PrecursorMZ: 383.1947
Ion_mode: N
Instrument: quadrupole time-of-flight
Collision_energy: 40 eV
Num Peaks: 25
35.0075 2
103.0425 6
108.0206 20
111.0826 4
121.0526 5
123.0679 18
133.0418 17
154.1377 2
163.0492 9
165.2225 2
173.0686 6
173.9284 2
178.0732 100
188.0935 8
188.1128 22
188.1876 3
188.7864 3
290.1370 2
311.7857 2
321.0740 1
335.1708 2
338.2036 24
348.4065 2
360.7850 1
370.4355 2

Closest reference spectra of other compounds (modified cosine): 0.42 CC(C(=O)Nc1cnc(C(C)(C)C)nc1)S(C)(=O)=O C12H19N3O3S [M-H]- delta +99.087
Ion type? [M-H]-
Molecular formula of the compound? C18H24N8O2
Peak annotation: 178.0732 C7H8N5O-, 133.0418 C7H5N2O-, 108.0206 C4H2N3O-
Elucidated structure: CC(C)Cn1nnc2c1CC(c1nc(CC(=O)Nc3ccn(C)n3)no1)CC2
